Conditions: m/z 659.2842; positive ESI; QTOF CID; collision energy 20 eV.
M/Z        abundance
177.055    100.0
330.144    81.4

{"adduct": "[2M+H]+", "formula": "C17H19N3O4", "precursor_ion": "C34H39N6O8+", "smiles": "CCCc1cc(C(=O)NC(C(=O)O)c2ccc3c(c2)CCO3)[nH]n1", "name": "2-(2,3-dihydro-1-benzofuran-5-yl)-2-[(3-propyl-1H-pyrazol-5-yl)formamido]acetic acid"}
